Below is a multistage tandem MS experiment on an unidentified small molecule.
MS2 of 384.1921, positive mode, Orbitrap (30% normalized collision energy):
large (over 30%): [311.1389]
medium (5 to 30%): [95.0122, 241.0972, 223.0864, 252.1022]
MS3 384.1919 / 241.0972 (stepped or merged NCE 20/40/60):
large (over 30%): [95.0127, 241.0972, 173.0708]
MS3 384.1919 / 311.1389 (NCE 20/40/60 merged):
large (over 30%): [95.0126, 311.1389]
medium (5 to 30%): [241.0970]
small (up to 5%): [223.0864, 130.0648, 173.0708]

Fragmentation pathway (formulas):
C21H26N3O4+, minus C7H13NO2 gives C14H13N2O2+
C21H26N3O4+, minus C3H7NO gives C18H19N2O3+
- Which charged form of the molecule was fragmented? [M+H]+
- What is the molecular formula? C21H25N3O4
- Which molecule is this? 7-BUTANAMIDO-2-(FURAN-2-CARBONYL)-N,N-DIMETHYL-1,2,3,4-TETRAHYDROISOQUINOLINE-3-CARBOXAMIDE
- Give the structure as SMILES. CCCC(=O)Nc1ccc2c(c1)CN(C(=O)c1ccco1)C(C(=O)N(C)C)C2
